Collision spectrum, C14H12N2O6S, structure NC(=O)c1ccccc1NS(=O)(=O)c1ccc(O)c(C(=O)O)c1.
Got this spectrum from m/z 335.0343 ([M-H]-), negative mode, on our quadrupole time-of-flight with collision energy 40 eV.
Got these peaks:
Intense (>30%): 92.027 / 108.022 / 136.017
Moderate (5-30%): 117.046 / 134.049 / 155.989
Faint (<5%): 209.049
